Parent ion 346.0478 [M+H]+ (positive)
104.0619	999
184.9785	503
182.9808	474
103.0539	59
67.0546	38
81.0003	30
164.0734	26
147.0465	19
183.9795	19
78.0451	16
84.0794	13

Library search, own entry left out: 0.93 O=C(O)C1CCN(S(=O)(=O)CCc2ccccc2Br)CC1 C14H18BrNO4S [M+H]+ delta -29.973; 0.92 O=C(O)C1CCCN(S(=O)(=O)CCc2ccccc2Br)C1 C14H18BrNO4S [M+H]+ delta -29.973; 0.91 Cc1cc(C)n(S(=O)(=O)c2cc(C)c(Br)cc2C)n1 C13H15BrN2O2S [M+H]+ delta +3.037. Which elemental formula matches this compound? C14H20BrNO2S. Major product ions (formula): 182.9808 C8H8Br+; 104.0619 C8H8+; 103.0539 C8H7+; 81.0003 CH5O2S+; 67.0546 C5H7+. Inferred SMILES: CC(NCC1(CS(C)(=O)=O)CC1)c1ccc(Br)cc1. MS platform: Bruker timsTOF Pro 2. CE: 40 eV. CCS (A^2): 170.9.
